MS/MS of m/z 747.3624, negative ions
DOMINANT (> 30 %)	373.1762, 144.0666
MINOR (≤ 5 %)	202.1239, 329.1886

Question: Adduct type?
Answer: [2M-H]-
Question: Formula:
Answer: C20H26N2O5
Question: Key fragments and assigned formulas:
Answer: 373.1762 C20H25N2O5-, 144.0666 C6H10NO3-
Question: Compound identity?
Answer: 2-(4-{2-oxo-1-[4-(propan-2-yl)phenyl]pyrrolidine-3-carbonyl}morpholin-2-yl)acetic acid
Question: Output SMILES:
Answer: CC(C)c1ccc(N2CCC(C(=O)N3CCOC(CC(=O)O)C3)C2=O)cc1
Question: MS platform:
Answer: Bruker timsTOF Pro 2
Question: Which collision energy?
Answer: 40 eV
Question: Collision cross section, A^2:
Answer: 266.8
